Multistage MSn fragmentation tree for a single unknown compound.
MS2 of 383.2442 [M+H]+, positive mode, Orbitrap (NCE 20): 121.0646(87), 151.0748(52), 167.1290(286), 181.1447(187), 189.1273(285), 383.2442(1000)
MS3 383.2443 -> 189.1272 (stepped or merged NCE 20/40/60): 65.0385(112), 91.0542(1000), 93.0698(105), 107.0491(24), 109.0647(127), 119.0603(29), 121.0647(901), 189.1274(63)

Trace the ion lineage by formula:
C22H31N4O2+ -(C9H14N4O)-> C13H17O+
Question: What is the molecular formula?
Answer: C22H30N4O2
Question: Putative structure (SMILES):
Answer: COc1ccccc1C1(C(=O)NCc2nnc3n2CCCCC3)CCCCC1
